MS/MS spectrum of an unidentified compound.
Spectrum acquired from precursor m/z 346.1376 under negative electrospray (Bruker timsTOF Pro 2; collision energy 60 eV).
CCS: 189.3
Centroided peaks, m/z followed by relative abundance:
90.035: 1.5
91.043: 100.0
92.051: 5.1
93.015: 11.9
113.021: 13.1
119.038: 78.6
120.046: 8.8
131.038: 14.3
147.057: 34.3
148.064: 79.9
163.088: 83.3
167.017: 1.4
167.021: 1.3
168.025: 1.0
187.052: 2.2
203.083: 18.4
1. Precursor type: [M-H]-
2. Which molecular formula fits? C18H19F2N3O2
3. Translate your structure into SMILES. CN(C)C(=O)c1ccc(NC(=O)CN(C)c2ccc(F)c(F)c2)cc1
